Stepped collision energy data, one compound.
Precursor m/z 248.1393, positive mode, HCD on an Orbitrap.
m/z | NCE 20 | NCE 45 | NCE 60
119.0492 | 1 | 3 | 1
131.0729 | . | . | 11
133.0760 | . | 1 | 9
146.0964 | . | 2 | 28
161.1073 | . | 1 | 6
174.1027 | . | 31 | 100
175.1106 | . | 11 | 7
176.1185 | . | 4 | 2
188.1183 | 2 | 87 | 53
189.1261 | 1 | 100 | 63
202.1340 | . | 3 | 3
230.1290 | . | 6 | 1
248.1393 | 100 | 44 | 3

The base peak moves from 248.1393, C13H18N3O2+, at the lowest energy to 174.1027, C10H12N3+, at the highest.
What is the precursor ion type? [M+H]+. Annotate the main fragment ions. 189.1261 C11H15N3+, 188.1183 C11H14N3+, 174.1027 C10H12N3+. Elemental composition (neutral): C13H17N3O2. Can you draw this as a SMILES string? Cc1nc2c(c(C)nn2C)c(C)c1CCC(=O)O.
